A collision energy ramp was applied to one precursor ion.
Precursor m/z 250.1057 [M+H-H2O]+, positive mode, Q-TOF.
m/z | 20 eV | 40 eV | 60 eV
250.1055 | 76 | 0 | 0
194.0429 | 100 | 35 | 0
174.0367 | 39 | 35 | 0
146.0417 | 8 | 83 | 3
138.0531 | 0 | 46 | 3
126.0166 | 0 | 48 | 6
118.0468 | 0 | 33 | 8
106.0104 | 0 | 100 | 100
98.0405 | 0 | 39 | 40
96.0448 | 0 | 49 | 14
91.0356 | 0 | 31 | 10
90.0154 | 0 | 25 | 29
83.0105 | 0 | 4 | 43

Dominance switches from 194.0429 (C7H7F3NO2+) to 106.0104 (C3H2F2NO+) across the collision energy range.
1. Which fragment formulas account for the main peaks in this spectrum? 194.0429 C7H7F3NO2+; 174.0367 C7H6F2NO2+; 146.0417 C6H6F2NO+; 138.0531 C5H7F3N+; 126.0166 C3H3F3NO+; 118.0468 C5H6F2N+; 106.0104 C3H2F2NO+; 96.0448 C5H6NO+
2. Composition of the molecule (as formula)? C11H16F3NO3
3. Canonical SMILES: CCCCN(CC(F)(F)F)C(=O)C1CC1C(=O)O
